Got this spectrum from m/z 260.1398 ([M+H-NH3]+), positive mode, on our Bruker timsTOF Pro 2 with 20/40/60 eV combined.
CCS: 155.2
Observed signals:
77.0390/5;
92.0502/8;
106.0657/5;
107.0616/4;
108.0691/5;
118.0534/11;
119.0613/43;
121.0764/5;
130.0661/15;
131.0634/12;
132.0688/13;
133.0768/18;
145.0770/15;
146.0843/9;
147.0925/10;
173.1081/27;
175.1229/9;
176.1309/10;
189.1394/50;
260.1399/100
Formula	C14H20N4O2
Smiles	N(C(N)=O)C(=O)CNc1ccccc1N1CCCCC1
